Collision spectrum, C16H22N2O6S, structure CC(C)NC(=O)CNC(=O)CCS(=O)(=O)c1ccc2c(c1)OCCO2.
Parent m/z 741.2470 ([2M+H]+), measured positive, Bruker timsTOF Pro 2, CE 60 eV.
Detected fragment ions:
'112.0430' '152' | '117.1023' '207' | '153.1043' '158' | '183.0074' '292' | '183.0123' '623' | '185.0062' '310' |
'255.0321' '999' | '284.0589' '165'
Ion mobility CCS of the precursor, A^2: 275.8
